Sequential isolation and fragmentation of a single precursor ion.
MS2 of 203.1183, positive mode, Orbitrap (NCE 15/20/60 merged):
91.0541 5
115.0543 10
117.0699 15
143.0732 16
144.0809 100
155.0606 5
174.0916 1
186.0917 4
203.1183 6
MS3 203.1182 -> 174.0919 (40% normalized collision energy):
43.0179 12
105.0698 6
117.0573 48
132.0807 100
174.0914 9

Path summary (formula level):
C12H15N2O+ -(CH3N)-> C11H12NO+
1. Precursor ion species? [M+H]+
2. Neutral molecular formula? C12H14N2O
3. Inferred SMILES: O=C(C)NCCc1c[nH]c2ccccc12
4. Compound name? N-Acetyltryptamine
